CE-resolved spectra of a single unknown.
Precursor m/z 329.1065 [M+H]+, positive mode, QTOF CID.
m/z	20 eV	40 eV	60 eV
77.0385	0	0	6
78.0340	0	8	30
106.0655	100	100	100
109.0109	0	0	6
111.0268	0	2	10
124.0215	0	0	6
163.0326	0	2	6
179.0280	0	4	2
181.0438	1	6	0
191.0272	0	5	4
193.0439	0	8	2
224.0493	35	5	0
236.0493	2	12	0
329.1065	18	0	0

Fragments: 236.0493 C10H10N3O2S+; 224.0493 C9H10N3O2S+; 106.0655 C7H8N+; 78.0340 C5H4N+
Formula: C16H16N4O2S
Smiles: Cc1oc(C(N)=O)cc1-c1csc(NCCc2ccccn2)n1
